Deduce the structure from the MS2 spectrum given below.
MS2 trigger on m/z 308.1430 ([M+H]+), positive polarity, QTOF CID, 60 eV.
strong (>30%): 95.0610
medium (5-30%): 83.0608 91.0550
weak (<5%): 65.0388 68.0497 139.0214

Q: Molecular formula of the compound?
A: C15H21N3O2S
Q: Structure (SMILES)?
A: c1(CNC(C)CS(=O)(=O)c2ccc(C)cc2)ccnn1C
